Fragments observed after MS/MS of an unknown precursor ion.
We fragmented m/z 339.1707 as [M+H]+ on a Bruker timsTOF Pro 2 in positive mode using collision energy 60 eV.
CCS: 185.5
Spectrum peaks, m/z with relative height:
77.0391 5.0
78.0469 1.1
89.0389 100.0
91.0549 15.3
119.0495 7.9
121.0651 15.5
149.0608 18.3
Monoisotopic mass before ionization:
338.1630
What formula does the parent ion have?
C20H23N2O3+
Identify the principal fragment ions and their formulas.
149.0608 C9H9O2+, 121.0651 C8H9O+, 119.0495 C8H7O+, 91.0549 C7H7+, 89.0389 C7H5+
Calculated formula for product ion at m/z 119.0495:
C8H7O+
Which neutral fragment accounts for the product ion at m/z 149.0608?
C11H14N2O
Do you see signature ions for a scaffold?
91.0549 = benzyl/tropylium, 77.0391 = phenyl
Elemental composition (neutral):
C20H22N2O3
RDBE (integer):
11
Which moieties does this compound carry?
amide; lactam; methoxy; benzene ring
Predicted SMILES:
COCc1cccc(C(=O)N(C)C2CCN(c3ccccc3)C2=O)c1
